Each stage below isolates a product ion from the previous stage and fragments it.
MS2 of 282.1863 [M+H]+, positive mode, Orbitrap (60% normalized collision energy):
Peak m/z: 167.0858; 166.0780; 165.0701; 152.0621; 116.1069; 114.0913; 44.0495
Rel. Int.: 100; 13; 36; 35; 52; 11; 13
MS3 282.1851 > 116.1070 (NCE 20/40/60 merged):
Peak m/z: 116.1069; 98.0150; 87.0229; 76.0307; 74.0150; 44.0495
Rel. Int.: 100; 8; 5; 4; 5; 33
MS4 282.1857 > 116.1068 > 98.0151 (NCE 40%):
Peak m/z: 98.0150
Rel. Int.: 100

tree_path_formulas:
C19H24NO+ -(C13H10)-> C6H14NO+
formula: C19H23NO
smiles: C1CN(C)CCC1OC(c1ccccc1)c1ccccc1
name: diphenylpyraline
